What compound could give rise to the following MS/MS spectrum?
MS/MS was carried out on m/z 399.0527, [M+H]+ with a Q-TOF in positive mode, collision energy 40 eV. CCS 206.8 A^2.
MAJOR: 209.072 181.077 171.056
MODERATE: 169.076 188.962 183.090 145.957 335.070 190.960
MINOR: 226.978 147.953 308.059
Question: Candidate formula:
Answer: C18H12Cl2N6O
Question: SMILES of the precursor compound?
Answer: Cc1c(C(=O)Nc2cc(Cl)c(Cl)cn2)nnn1-c1cccc2cnccc12
